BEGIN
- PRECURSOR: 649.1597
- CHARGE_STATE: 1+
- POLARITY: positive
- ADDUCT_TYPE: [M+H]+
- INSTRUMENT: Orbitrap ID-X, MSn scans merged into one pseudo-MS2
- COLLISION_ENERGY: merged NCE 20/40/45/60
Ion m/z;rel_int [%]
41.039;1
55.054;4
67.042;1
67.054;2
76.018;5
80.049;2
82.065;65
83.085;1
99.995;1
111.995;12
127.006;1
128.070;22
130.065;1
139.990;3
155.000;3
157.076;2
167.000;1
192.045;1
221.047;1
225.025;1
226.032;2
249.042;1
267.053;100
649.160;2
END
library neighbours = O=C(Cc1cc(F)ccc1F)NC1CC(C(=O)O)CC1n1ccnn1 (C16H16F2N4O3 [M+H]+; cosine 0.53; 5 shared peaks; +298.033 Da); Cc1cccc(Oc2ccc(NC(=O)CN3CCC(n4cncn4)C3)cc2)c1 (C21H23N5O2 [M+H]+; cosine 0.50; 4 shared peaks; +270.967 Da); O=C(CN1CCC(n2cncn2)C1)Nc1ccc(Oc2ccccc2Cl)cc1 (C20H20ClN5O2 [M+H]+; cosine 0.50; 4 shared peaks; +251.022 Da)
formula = C29H34Cl2N6O3S2
fragments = 267.053 C12H12ClN2O3+; 128.070 C6H10NO2+; 82.065 C5H8N+
class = Organoheterocyclic compounds > Diazinanes > Piperazines
groups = carboxylic acid; amide; tertiary amine; pyridine; piperidine; piperazine; thiophene
smiles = O=C(Nc1nc(-c2cc(Cl)cs2)c(N2CCN(C3CCCCC3)CC2)s1)c1cnc(N2CCC(C(=O)O)CC2)c(Cl)c1
name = Avatrombopag
